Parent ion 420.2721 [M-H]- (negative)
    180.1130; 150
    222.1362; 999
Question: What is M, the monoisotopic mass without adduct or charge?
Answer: 421.2801
Question: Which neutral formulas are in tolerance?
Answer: C18H37F2N7S (-1.3 ppm), C20H35N7O3 (-1.8 ppm), C20H37F6NO (+3.4 ppm), C17H39N7O3S (-9.8 ppm); 33 CHNOPSFCl formulas within 10 ppm
Question: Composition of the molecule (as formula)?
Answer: C20H35N7O3
Question: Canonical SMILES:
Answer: CC1CN(CCCNC(=O)N2CCC(N(C)Cc3cc(=O)[nH]c(N)n3)C2)CC(C)O1
Question: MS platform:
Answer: Bruker timsTOF Pro 2
Question: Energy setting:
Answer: 40 eV
Question: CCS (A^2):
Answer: 202.3
